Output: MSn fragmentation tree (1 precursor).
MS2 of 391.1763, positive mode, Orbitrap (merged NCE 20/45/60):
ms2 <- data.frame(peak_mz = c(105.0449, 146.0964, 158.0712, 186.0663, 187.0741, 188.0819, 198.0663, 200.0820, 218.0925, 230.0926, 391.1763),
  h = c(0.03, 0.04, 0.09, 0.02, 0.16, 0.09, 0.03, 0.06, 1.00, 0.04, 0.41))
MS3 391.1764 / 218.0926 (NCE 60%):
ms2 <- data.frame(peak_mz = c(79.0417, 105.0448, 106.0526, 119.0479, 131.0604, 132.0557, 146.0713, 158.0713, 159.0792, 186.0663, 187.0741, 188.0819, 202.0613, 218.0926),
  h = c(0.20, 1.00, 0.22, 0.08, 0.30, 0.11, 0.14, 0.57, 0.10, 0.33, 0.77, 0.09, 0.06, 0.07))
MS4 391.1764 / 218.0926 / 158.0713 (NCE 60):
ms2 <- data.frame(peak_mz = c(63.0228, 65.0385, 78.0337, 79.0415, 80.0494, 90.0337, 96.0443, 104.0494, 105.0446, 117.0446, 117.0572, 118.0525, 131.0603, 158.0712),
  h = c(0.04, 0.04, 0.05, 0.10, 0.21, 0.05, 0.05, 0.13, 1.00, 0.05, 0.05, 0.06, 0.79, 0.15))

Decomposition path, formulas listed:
C22H23N4O3+, minus C11H11NO gives C11H12N3O2+, minus C2H4O2 gives C9H8N3+
ADDUCT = [M+H]+
FORMULA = C22H22N4O3
SMILES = COCc1cc(=O)n(CC(=O)Nc2ccc3c(c2)CCC3)c(-c2ccncc2)n1
